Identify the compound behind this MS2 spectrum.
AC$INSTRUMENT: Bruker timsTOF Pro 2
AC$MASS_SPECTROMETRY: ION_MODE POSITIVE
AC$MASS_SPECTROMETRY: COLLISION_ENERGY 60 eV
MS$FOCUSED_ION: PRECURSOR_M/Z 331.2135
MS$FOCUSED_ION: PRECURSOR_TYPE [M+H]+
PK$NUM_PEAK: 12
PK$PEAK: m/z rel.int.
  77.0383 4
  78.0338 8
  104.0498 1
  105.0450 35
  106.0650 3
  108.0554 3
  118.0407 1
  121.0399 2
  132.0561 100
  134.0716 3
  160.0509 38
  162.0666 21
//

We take [M+H]+, so the intact neutral weighs 331.2135 - 1.0073 = 330.2062 Da.
Only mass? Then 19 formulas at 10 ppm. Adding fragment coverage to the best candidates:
C18H26N4O2 +2.0 ppm, 100%
C16H31N2O3P -3.0 ppm, 83%
C17H31ClN2O2 -3.6 ppm, 76%
C18H26N4O2 (+2.0 ppm, RDBE 8) gives the best fit to the product ions.
Assigned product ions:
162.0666 C8H8N3O+, loss of C10H19NO
160.0509 C8H6N3O+, loss of C10H21NO
132.0561 C7H6N3+, loss of C11H21NO2
78.0338 C5H4N+, loss of C13H23N3O2
Fragment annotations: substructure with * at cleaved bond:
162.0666 *C(=O)c1cc2cnn(*)c2nc1C
160.0509 *C(=O)c1cc2cnn(*)c2nc1C
132.0561 *c1cc2cnn(*)c2nc1C
Hit: N-ethyl-6-methyl-N-[(oxolan-3-yl)methyl]-1-(propan-2-yl)-1H-pyrazolo[3,4-b]pyridine-5-carboxamide, C18H26N4O2, CCN(CC1CCOC1)C(=O)c1cc2cnn(C(C)C)c2nc1C
